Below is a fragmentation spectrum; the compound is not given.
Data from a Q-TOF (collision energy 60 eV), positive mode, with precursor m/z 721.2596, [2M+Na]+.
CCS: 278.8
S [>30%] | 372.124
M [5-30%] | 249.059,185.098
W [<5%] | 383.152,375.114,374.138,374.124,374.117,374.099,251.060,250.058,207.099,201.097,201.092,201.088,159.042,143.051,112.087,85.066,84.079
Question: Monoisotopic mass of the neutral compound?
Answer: 349.1348
Question: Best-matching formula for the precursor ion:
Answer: C36H46N2NaO8S2+
Question: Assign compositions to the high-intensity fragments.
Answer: 372.124 C18H23NNaO4S+
Question: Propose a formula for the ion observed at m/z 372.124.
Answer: C18H23NNaO4S+
Question: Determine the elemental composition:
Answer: C18H23NO4S
Question: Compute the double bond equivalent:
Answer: 8
Question: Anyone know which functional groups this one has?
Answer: sulfonamide; benzene ring
Question: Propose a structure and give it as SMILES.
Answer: CCCOc1ccc2cc(S(=O)(=O)NCC3CCCO3)ccc2c1
